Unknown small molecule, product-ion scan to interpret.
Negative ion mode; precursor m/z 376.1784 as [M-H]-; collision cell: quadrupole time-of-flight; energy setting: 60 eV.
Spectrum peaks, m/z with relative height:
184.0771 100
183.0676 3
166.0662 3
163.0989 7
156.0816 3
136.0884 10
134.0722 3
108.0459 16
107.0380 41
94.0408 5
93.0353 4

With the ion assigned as [M-H]-, the free molecule has mass 376.1784 + 1.0073 = 377.1857.
Taking C21H23N5O2 from the 60 candidates at 10 ppm (+1.3 ppm error, RDBE 13).
Product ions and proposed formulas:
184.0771 C12H10NO-, loss of C9H12N4O
166.0662 C12H8N-, loss of C9H14N4O2
163.0989 C8H11N4-, loss of C13H11NO2
156.0816 C11H10N-, loss of C10H12N4O2
136.0884 C7H10N3-, loss of C14H12N2O2
108.0459 C6H6NO-, loss of C15H16N4O
107.0380 C4H3N4-, loss of C17H19NO2
94.0408 C4H4N3-, loss of C17H18N2O2
93.0353 C6H5O-, loss of C15H17N5O
The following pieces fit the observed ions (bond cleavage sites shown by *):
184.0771 *Nc1ccccc1Oc1ccccc1
163.0989 *CN1CCCC(c2nnc[nH]2)C1
136.0884 *CCCC(C*)c1nnc[nH]1
108.0459 *Nc1ccccc1O*
Formula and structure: C21H23N5O2; O=C(CN1CCCC(c2nnc[nH]2)C1)Nc1ccccc1Oc1ccccc1
